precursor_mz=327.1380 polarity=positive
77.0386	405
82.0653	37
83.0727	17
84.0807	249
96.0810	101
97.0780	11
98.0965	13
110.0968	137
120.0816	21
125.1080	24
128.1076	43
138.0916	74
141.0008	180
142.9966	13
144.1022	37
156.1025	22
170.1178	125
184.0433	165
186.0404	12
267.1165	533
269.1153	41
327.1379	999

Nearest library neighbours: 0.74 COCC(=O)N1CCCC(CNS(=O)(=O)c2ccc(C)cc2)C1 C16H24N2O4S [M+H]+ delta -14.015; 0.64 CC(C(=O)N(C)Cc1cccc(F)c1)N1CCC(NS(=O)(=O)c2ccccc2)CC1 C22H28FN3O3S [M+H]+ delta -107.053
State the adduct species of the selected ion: [M+H]+
So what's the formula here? C15H22N2O4S
In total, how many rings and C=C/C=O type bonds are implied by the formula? 6
What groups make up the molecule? ester; methoxy; tertiary amine; sulfonamide; benzene ring; piperidine
Putative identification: methyl 1-(2-benzenesulfonamidoethyl)piperidine-2-carboxylate
Inferred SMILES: COC(=O)C1CCCCN1CCNS(=O)(=O)c1ccccc1
Which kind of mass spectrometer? Bruker timsTOF Pro 2
CE: 20/40/60 eV combined
Collision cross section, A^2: 170.9
